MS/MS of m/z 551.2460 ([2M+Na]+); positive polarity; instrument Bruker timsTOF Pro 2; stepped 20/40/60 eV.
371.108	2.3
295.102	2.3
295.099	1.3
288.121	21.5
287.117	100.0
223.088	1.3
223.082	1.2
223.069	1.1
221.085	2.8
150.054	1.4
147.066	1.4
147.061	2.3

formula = C14H17FN2O2
fragments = 287.117 C14H17FN2NaO2+
smiles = CN(C)C(=O)C1CCCN1C(=O)c1cccc(F)c1
